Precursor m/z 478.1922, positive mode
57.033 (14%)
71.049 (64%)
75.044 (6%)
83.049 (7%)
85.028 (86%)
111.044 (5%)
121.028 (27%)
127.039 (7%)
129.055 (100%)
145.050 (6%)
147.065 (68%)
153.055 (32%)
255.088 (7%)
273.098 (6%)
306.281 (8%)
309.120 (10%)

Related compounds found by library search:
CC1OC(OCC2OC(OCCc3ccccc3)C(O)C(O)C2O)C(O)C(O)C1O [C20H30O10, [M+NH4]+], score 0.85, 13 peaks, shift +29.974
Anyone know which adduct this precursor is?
[M+NH4]+
Theoretical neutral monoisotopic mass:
460.1581
Possible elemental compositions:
C20H28O12 (+0.6 ppm), C18H24N10OS2 (+1.7 ppm), C15H29ClF4N2O7 (-3.4 ppm), C15H22F2N10O3S (+4.0 ppm); 146 CHNOPSFCl formulas within 5 ppm
Formula:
C20H28O12
Give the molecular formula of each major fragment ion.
147.065 C6H11O4+; 129.055 C6H9O3+; 85.028 C4H5O2+
Q: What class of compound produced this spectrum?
Carbohydrates and carbohydrate conjugates
Does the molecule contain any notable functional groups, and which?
ester; alcohol; methoxy; glycoside; benzene ring
Structure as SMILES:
O(c1ccccc1C(=O)OC)C1OC(CO)C(O)C(O)C1OC1OC(C)C(O)C(O)C1O
Instrument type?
Orbitrap ID-X
Which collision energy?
NCE 15/20/60 merged
